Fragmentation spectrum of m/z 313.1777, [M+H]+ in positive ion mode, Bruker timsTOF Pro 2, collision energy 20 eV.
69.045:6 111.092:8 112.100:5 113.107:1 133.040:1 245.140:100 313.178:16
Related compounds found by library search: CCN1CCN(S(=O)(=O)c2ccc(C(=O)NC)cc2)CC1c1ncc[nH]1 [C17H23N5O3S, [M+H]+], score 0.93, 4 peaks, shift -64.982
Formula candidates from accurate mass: C18H23F3O (+1.0 ppm), C16H20N6O (+1.8 ppm), C13H26F2N2O2S (+6.8 ppm), C14H30Cl2N2O (-9.9 ppm); 31 CHNOPSFCl formulas within 10 ppm
Best-fit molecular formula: C16H20N6O
What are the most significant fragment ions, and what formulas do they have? 245.140 C13H17N4O+, 112.100 C6H12N2+, 111.092 C6H11N2+, 69.045 C3H5N2+
Deduced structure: CCN1CCN(C(=O)c2cc(C#N)cn2C)CC1c1ncc[nH]1
What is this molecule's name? 5-[4-ethyl-3-(1H-imidazol-2-yl)piperazine-1-carbonyl]-1-methyl-1H-pyrrole-3-carbonitrile
